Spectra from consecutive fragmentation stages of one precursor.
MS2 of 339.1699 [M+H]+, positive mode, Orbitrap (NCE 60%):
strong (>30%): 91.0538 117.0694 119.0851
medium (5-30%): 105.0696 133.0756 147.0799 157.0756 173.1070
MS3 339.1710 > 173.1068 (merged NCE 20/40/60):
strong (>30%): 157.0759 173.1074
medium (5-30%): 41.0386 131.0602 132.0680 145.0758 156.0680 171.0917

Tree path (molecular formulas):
C20H23N2O3+ -(C9H10O3)-> C11H13N2+
Q: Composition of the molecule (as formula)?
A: C20H22N2O3
Q: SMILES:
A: CC(=O)OC(COc1cccc(C)c1)Cn1c(C)nc2ccccc21
